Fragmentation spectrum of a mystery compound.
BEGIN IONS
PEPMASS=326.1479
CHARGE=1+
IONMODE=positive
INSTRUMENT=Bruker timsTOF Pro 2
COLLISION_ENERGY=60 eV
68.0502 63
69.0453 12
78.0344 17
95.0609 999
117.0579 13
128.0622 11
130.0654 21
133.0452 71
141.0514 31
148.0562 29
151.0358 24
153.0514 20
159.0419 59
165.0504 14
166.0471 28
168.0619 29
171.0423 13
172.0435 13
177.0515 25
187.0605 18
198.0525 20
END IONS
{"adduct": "[M+H]+", "formula": "C16H18F3N3O", "smiles": "Cc1c[nH]nc1CN1CCOC(c2cccc(C(F)(F)F)c2)C1", "name": "4-[(4-methyl-1H-pyrazol-3-yl)methyl]-2-[3-(trifluoromethyl)phenyl]morpholine"}
